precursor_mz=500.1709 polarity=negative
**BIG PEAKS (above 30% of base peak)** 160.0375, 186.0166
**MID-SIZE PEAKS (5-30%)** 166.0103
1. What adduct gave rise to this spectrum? [M-H]-
2. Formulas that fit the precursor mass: C19H33F2N3O6S2 (+0.6 ppm), C28H22F3N5O (+1.1 ppm), C20H35ClF2N3O3PS (-2.3 ppm), C19H29Cl2F4N7 (-3.2 ppm); 164 CHNOPSFCl formulas within 5 ppm
3. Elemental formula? C28H22F3N5O
4. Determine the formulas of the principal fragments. 166.0103 C8H2F2NO-, 160.0375 C7H5F3N-
5. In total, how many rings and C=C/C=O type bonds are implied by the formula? 19
6. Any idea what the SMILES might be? Cc1ccc(C(=O)Nc2cccc(C(F)(F)F)c2)cc1-c1ccc2c(-c3cnn(C4CC4)c3)n[nH]c2c1
7. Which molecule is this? FGFR1/DDR2 inhibitor 1
8. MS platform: Orbitrap ID-X
9. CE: 60% (normalized)
